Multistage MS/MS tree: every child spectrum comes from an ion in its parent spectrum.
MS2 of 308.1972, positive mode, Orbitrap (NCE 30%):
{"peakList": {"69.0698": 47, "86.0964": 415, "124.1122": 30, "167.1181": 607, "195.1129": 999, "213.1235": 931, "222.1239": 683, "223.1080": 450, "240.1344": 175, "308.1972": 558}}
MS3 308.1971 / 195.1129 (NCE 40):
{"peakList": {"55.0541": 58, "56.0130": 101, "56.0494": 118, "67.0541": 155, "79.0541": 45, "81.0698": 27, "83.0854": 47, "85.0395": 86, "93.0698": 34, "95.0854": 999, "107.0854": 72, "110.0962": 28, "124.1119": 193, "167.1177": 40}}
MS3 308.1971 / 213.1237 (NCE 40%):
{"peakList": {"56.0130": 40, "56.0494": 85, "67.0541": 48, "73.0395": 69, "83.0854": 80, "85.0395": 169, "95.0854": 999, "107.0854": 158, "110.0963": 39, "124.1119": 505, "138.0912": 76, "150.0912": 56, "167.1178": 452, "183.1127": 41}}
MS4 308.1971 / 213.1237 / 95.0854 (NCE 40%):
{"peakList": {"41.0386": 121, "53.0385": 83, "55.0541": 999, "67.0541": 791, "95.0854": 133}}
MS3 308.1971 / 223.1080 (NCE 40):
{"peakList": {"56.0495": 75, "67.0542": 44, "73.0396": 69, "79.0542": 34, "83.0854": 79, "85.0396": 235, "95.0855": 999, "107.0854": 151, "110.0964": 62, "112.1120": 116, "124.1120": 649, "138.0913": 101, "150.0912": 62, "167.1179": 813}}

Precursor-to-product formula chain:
C16H26N3O3+, minus C6H11NO gives C10H15N2O2+
C16H26N3O3+, minus C5H11N gives C11H15N2O3+
1. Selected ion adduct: [M+H]+
2. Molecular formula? C16H25N3O3
3. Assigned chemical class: Organic acids and derivatives > Carboxylic acids and derivatives > Amino acids, peptides, and analogues
4. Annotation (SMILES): CC1CCCCC12NC(=O)N(CC(=O)NC1CCCC1)C2=O
